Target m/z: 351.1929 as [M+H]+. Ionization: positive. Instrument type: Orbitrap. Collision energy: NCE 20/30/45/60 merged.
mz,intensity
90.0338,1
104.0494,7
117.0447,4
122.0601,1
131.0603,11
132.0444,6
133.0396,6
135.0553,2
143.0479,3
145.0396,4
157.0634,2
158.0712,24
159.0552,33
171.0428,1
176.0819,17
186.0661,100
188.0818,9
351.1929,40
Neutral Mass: 350.1855
Precursor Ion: C19H23N6O+
Formula: C19H22N6O
Rdbe: 12
Groups: amide, pyridine, piperidine, pyrazole
Smiles: Cn1cc(-c2ncccc2C(=O)N2CCC(c3ccnn3C)CC2)cn1
